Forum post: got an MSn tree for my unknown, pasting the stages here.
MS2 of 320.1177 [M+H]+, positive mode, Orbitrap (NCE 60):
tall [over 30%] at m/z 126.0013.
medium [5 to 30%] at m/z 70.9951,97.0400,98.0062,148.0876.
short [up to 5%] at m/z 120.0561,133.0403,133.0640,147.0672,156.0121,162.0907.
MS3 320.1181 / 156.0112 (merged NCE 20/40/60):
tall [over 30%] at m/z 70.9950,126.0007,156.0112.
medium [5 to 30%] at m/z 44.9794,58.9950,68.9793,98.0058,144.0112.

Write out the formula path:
C14H18N5O2S+, minus C8H12N4 gives C6H6NO2S+
Formula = C14H17N5O2S
Smiles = COCc1ncsc1C(=O)N1CCN(c2cnccn2)CC1
